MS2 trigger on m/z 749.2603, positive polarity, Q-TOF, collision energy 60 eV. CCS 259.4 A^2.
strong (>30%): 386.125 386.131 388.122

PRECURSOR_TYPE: [2M+Na]+. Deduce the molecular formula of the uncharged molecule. C18H22ClN3O3.
